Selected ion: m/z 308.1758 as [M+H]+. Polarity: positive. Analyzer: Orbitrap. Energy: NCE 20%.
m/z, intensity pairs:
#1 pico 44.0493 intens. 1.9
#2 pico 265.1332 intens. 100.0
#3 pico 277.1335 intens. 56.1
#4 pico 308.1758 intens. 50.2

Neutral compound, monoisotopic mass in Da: 307.1685. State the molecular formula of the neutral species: C19H21N3O. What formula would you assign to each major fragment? 277.1335 C18H17N2O+; 265.1332 C17H17N2O+. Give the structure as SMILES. CN1CCC(=C2c3ccccc3CCn3c(C=O)cnc32)CC1. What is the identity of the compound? Alcaftadine.
